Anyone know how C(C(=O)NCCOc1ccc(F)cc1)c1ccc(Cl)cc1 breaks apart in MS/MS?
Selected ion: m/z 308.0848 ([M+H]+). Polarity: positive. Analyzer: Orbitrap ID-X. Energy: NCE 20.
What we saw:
(196.0523, 100) (C10H11ClNO+)|(156.0818, 71) (C8H11FNO+)|(125.0152, 14) (C7H6Cl+)|(44.0495, 11) (C2H6N+)|(308.0847, 9) (C16H16ClFNO2+)|
(238.0808, 5)|(238.9916, 2)
